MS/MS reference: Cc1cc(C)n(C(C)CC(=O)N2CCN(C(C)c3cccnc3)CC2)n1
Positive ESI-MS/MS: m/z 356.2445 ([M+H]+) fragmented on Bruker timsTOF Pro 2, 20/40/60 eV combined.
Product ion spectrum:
165.103 <100> (C9H13N2O+)
106.066 <34> (C7H8N+)
356.245 <31> (C20H30N5O+)
97.077 <27> (C5H9N2+)
260.176 <12> (C15H22N3O+)
108.082 <10> (C7H10N+)
123.093 <9> (C7H11N2+)
87.093 <6> (C4H11N2+)
155.119 <6> (C8H15N2O+)
78.035 <3> (C5H4N+)
CCS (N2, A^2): 194.5
